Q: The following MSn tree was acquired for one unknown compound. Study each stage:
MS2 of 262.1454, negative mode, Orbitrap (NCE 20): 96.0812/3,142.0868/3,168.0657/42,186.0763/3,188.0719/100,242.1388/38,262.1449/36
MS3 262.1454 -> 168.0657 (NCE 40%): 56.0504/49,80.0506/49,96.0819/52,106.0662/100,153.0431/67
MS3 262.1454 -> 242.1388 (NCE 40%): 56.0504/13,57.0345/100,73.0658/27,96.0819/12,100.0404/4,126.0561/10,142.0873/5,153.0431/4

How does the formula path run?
C12H21FNO4- -(C4H11FO)-> C8H10NO3-
C12H21FNO4- -(FH)-> C12H20NO4-
Precursor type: [M-H]-
Predicted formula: C12H22FNO4
What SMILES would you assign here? CN(C(=O)OC(C)(C)C)C(CC(C)(C)F)C(=O)O
Compound: 4-fluoro-4-methyl-2-[methyl-[(2-methylpropan-2-yl)oxycarbonyl]amino]pentanoic acid
